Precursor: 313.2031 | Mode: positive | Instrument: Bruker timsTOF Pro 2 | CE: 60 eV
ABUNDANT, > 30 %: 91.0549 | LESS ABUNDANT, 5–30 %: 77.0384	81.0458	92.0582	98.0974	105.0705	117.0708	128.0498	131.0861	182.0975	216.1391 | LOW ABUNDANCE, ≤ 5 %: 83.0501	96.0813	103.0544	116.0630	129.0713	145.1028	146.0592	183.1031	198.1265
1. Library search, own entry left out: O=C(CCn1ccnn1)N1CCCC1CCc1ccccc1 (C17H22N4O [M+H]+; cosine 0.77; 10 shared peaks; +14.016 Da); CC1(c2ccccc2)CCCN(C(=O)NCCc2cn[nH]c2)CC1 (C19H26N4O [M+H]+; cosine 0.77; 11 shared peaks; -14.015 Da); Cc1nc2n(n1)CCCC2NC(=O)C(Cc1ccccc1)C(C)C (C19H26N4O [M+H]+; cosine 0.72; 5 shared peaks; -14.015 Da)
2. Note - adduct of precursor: [M+H]+
3. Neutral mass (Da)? 312.1950
4. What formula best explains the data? C18H24N4O
5. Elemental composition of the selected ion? C18H25N4O+
6. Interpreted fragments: 105.0705 C8H9+, 91.0549 C7H7+, 81.0458 C4H5N2+
7. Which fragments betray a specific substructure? 91.0549 = benzyl/tropylium, 77.0384 = phenyl
8. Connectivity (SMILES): C1CC(C)(C)C(c2ccccc2)CN1C(=O)NCc1cc[nH]n1
